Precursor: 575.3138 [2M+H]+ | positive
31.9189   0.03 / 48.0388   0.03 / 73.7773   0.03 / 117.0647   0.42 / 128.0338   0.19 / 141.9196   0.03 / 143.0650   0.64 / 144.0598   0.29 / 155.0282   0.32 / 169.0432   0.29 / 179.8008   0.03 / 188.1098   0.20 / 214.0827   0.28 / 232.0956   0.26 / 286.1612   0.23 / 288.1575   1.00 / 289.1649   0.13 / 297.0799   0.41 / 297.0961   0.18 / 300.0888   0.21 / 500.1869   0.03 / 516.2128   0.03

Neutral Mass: 287.1521
Formula: C17H21NO3
Fragments: 188.1098 C12H14NO+, 144.0598 C10H8O+
Rdbe: 8
Groups: carboxylic acid, amide, benzene ring, piperidine
Smiles: O=C(O)c1ccccc1C1CCN(C(=O)CC2CC2)CC1
Instrument: Bruker timsTOF Pro 2
Collision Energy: 40 eV
Ccs: 237.6
